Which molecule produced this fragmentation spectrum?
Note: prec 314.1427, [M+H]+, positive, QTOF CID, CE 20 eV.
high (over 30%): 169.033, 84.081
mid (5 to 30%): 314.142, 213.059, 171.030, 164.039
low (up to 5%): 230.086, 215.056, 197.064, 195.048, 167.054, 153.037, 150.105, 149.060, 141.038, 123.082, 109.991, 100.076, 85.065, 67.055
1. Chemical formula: C15H23NO4S
2. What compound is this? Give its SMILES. CCOc1cc(C)c(C)cc1S(=O)(=O)NCC1CCCO1
